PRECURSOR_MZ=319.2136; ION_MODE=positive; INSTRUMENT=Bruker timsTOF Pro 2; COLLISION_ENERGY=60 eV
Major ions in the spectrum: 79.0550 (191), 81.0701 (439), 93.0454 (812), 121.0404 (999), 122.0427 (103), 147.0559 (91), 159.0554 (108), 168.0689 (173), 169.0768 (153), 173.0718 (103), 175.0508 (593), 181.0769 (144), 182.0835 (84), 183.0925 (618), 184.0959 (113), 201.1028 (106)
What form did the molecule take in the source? [M+H]+. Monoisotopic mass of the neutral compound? 318.2056. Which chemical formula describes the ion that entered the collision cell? C17H27N4O2+. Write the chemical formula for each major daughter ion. 183.0925 C12H11N2+, 121.0404 C6H5N2O+, 93.0454 C5H5N2+. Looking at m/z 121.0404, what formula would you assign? C6H5N2O+. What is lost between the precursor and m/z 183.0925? C5H16N2O2. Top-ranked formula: C17H26N4O2. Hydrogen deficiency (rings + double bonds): 7. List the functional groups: amide, pyridine. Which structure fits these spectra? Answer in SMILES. CNC(=O)c1cccnc1NC1CCCC(C(=O)NC(C)C)C1.
